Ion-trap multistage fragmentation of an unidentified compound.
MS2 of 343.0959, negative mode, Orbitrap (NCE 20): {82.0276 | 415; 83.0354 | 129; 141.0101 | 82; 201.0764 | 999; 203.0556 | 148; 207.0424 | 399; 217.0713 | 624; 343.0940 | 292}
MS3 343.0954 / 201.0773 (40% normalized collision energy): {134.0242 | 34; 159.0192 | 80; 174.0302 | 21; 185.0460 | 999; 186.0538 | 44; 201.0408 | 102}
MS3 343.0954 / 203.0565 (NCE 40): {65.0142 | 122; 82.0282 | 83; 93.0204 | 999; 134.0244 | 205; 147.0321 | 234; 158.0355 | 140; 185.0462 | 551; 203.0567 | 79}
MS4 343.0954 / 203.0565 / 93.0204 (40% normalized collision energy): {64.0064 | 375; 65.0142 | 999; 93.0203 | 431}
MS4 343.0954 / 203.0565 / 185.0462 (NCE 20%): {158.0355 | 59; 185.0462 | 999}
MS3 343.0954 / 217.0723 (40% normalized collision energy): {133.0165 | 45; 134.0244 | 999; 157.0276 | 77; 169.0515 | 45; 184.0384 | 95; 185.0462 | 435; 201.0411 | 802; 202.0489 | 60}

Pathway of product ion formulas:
C17H16ClN4O2-, minus C7H7ClO gives C10H9N4O-
C17H16ClN4O2-, minus C8H9Cl gives C9H7N4O2-, minus H2O gives C9H5N4O-
C17H16ClN4O2-, minus C7H7Cl gives C10H9N4O2-
ADDUCT: [M-H]-
FORMULA: C17H17ClN4O2
SMILES: COc1cccc(CNc2ncn[nH]2)c1OCc1ccc(Cl)cc1
